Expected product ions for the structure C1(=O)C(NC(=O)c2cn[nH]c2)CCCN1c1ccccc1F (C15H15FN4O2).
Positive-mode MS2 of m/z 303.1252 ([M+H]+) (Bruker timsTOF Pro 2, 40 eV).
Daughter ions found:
m/z	intensity	assignment
70.0660	5	C4H8N+
95.0253	35
122.0405	3	C7H5FN+
124.0566	5	C7H7FN+
164.0880	100	C10H11FN+
191.0988	15	C11H12FN2+
192.0829	3	C11H11FNO+
209.1093	7	C11H14FN2O+
CCS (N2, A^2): 169.1
